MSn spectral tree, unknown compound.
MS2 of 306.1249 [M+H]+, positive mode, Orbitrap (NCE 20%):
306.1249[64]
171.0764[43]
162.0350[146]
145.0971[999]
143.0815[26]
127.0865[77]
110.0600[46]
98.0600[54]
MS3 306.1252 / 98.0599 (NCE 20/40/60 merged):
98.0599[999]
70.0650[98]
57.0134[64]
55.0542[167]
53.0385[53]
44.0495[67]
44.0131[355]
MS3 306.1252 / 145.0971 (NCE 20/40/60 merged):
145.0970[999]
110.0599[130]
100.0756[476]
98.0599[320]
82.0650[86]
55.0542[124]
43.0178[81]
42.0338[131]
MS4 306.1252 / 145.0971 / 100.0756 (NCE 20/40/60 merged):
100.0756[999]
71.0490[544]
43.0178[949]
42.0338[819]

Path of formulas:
C15H17FN3O3+, minus C10H9FN2O2 gives C5H8NO+
C15H17FN3O3+, minus C9H4FNO gives C6H13N2O2+, minus CH3NO gives C5H10NO+
Formula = C15H16FN3O3
Smiles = NC(=O)C1(O)CCN(C(=O)c2cc3c(F)cccc3[nH]2)CC1
